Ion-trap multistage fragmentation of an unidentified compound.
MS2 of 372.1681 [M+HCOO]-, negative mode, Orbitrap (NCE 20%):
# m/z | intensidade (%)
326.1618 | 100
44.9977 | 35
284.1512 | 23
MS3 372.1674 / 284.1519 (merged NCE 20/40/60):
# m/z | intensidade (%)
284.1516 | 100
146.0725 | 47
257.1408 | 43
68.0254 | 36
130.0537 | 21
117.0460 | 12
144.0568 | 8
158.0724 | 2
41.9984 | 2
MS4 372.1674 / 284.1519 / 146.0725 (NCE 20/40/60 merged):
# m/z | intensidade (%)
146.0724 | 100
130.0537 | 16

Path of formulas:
C18H22N5O4-, minus C3H4O3 gives C15H18N5O-, minus C7H10N2O gives C8H8N3-
Q: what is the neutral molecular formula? C17H21N5O2. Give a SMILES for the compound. CC(=O)N1CCCCC1C(=O)NCc1cccc(-n2cncn2)c1.
